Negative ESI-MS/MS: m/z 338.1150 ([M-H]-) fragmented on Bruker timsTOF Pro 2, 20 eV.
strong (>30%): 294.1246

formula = C18H17N3O4
fragments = 294.1246 C17H16N3O2-
smiles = CCn1cc(C(=O)Nc2ccc3oc(C(=O)O)cc3c2)c(C2CC2)n1
